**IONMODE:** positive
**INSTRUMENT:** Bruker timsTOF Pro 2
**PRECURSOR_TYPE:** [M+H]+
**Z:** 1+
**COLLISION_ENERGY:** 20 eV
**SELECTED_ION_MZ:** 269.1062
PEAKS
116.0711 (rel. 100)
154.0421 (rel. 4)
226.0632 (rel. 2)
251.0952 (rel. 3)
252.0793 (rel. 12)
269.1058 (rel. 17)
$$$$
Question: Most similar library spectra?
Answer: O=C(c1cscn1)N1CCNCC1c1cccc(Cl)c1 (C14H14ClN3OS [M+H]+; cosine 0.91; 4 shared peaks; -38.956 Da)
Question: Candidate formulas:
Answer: C13H17ClN2O2 (+4.0 ppm), C19H12N2 (-4.2 ppm), C8H17FN4O3S (-6.0 ppm); 24 CHNOPSFCl formulas within 10 ppm
Question: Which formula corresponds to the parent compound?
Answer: C13H17ClN2O2
Question: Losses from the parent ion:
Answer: H3N (ammonia) to 252.0793
Question: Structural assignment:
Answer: COCC(=O)N1CCNC(c2ccccc2Cl)C1
